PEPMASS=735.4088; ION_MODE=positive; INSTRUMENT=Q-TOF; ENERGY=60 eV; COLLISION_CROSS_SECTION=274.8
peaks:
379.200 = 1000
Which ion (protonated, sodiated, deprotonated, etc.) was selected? [2M+Na]+. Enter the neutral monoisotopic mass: 356.2100. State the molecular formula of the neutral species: C21H28N2O3. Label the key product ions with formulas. 379.200 C21H28N2NaO3+.
